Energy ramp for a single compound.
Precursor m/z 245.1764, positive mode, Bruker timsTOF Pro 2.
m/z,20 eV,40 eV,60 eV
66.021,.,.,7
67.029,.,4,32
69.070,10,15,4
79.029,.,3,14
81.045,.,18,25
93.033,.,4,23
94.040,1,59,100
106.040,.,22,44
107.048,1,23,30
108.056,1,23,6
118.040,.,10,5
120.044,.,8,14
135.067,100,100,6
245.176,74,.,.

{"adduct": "[M+H]+", "fragments": "135.067 C6H7N4+; 120.044 C5H4N4+; 108.056 C5H6N3+; 107.048 C5H5N3+; 106.040 C5H4N3+; 81.045 C4H5N2+; 79.029 C4H3N2+; 69.070 C5H9+", "formula": "C14H20N4", "name": "5-[cyclooctyl(methyl)amino]pyrazine-2-carbonitrile", "smiles": "CN(c1cnc(C#N)cn1)C1CCCCCCC1"}
